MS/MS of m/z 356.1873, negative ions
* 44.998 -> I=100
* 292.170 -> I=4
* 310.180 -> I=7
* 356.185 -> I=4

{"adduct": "[M+HCOO]-", "candidate_formulas": "C12H27ClFN5O (+0.9 ppm), C20H25NO2 (+1.8 ppm), C10H26FN7OS (-4.1 ppm); 11 CHNOPSFCl formulas within 5 ppm", "formula": "C20H25NO2", "neutral_losses": "CH2O2 (formic acid from the adduct) to 310.180", "rdbe": "9", "smiles": "CC12CCC3=C4CCC(=O)C=C4CCC3C1CCC2(O)CC#N", "name": "Dienogest", "instrument": "Orbitrap ID-X, MSn scans merged into one pseudo-MS2", "collision_energy": "stepped or merged NCE 15/20/40/60"}
